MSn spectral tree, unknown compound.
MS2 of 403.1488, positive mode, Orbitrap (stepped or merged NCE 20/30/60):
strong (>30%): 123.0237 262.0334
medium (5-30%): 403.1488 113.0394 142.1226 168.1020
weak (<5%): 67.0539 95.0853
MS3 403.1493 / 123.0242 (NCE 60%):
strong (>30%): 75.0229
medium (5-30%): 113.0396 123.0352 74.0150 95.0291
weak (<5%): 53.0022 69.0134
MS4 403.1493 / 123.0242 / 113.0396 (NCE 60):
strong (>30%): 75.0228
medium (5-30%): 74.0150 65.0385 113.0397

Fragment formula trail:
C21H24FN2O3S+, minus C14H20N2O2S gives C7H4FO+
The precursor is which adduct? [M+H]+. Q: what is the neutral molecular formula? C21H23FN2O3S. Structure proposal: Cc1cc(NC(=O)c2cccc(F)c2)sc1C(=O)N1CC(C2CCOCC2)C1.
